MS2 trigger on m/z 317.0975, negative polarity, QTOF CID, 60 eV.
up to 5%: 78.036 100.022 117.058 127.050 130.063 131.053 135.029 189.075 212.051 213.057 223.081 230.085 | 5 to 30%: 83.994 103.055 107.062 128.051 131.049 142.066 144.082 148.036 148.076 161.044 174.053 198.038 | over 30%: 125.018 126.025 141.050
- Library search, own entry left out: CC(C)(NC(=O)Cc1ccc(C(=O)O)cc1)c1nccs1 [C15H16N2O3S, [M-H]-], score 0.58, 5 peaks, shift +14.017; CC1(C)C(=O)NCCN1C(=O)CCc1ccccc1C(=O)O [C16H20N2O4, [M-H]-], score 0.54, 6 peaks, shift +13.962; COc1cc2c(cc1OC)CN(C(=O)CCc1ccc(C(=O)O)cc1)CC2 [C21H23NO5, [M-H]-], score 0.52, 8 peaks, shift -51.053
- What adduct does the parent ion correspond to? [M-H]-
- Exact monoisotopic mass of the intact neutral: 318.1038
- Provide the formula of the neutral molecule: C16H18N2O3S
- For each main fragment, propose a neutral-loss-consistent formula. 148.076 C9H10NO-, 141.050 C6H9N2S-, 128.051 C9H6N-, 126.025 C5H6N2S-, 125.018 C5H5N2S-, 117.058 C8H7N-, 103.055 C8H7-, 78.036 C5H4N-
- Propose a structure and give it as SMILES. C(=O)(CCc1ccc(C(=O)O)cc1)NC(C)(C)c1nccs1
